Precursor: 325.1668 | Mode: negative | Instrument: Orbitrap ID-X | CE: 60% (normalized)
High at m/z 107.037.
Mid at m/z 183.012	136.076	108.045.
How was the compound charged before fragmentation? [M-H]-. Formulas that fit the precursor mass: C18H22N4O2 (-0.6 ppm), C10H24ClFN8O (-1.5 ppm), C13H23ClN8 (+2.0 ppm); 17 CHNOPSFCl formulas within 5 ppm. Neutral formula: C18H22N4O2. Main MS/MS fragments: 136.076 C8H10NO-; 108.045 C6H6NO-. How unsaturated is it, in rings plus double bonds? 10. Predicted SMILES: CCOc1cccc(NC(=O)NC2CCN(c3ccccn3)C2)c1.
